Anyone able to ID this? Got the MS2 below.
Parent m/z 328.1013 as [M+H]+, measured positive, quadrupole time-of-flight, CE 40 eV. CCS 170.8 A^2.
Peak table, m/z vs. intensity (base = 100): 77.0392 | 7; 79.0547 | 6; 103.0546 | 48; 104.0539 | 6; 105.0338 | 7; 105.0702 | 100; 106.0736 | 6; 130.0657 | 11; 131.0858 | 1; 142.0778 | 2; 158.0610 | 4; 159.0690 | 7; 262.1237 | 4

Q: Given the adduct [M+H]+, what is the neutral mass? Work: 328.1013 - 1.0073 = 327.0940 Da.
Accurate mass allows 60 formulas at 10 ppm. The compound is C18H17NO3S (+3.4 ppm, 11 rings plus double bonds).
Fragment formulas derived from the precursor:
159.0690 C10H9NO+, loss of C8H9O2S
158.0610 C10H8NO+, loss of C8H10O2S
130.0657 C9H8N+, loss of C9H10O3S
105.0702 C8H9+, loss of C10H9NO3S
103.0546 C8H7+, loss of C10H11NO3S
79.0547 C6H7+, loss of C12H11NO3S
77.0392 C6H5+, loss of C12H13NO3S; phenyl
Fragment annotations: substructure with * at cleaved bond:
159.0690 *Cc1coc(-c2ccccc2)n1
158.0610 *Cc1coc(-c2ccccc2)n1
105.0702 *Cc1cccc(C)c1
103.0546 *Cc1cccc(C)c1
Identified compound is 4-{[(3-methylphenyl)methanesulfonyl]methyl}-2-phenyl-1,3-oxazole; C18H17NO3S; Cc1cccc(CS(=O)(=O)Cc2coc(-c3ccccc3)n2)c1
